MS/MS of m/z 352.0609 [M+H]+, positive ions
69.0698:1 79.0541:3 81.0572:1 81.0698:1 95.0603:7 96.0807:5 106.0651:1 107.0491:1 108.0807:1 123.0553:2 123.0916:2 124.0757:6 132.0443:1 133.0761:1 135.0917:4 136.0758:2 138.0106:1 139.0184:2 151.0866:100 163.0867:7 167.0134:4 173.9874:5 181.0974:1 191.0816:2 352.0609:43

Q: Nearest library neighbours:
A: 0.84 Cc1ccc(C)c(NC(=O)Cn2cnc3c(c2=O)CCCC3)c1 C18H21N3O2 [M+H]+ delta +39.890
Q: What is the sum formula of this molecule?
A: C16H15Cl2N3O2
Q: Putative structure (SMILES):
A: c1cc(Cl)c(Cl)cc1NC(=O)Cn1cnc2c(c1=O)CCCC2
Q: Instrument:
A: Orbitrap ID-X
Q: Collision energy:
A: stepped or merged NCE 20/45/60
